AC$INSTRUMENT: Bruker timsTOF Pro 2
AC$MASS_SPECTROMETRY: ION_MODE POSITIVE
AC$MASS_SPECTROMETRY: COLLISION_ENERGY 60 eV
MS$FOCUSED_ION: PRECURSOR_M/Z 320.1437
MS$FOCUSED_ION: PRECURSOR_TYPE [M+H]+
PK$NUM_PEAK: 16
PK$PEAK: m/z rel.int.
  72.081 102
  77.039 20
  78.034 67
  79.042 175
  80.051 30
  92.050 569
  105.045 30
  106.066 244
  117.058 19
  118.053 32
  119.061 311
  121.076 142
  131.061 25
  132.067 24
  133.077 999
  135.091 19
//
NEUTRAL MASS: 319.1354
PRECURSOR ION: C16H22N3O2S+
FRAGMENTS: 133.077 C8H9N2+, 121.076 C7H9N2+, 119.061 C7H7N2+, 106.066 C7H8N+, 92.050 C6H6N+, 79.042 C5H5N+, 78.034 C5H4N+, 72.081 C4H10N+
FORMULA: C16H21N3O2S
RDBE: 8
SMILES: CN(C)CCN(Cc1ccccn1)S(=O)(=O)c1ccccc1
